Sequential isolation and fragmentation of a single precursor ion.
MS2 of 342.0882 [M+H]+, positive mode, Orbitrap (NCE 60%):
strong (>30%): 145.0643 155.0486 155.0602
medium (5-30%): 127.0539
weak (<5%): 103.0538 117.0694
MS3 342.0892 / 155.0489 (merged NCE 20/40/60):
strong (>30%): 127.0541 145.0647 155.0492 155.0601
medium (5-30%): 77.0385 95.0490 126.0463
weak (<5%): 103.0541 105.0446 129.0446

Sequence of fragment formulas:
C19H17ClNO3+, minus C8H10ClNO2 gives C11H7O+
FORMULA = C19H16ClNO3
NAME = N-(5-chloro-2,4-dimethoxyphenyl)-1-naphthamide
SMILES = c1(C(=O)Nc2cc(Cl)c(OC)cc2OC)cccc2ccccc12
